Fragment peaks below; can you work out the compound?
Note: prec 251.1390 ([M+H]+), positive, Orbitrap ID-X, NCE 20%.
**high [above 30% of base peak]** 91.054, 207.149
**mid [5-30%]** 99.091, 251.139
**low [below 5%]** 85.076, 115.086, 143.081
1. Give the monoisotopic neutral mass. 250.1317
2. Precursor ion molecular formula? C13H19N2O3+
3. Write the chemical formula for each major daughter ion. 207.149 C12H19N2O+; 99.091 C5H11N2+; 91.054 C7H7+
4. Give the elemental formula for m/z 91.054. C7H7+
5. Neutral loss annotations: CO2 (carbon dioxide) to 207.149
6. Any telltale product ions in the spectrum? 91.054 = benzyl/tropylium
7. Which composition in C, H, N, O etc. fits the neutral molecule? C13H18N2O3
8. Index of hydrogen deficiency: 6
9. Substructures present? alcohol, secondary amine, carbamate, benzene ring, piperazine
10. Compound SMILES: C(OC(=O)N1CCNCC1CO)c1ccccc1
